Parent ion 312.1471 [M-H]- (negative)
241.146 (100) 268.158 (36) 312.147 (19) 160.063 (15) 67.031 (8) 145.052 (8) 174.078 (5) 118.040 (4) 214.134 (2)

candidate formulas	C8H21ClFN9O (+0.7 ppm), C16H19N5O2 (+1.6 ppm), C8H24ClN9S (-6.4 ppm), C11H25FN3O4P (-7.3 ppm), C10H24ClN5O4 (+8.6 ppm); 27 CHNOPSFCl formulas within 10 ppm
formula	C16H19N5O2
precursor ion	C16H18N5O2-
smiles	O=C(O)C1CC2CCC1CN(c1cncc(-n3cccn3)n1)C2
instrument	Bruker timsTOF Pro 2
collision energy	40 eV
ccs	180.1
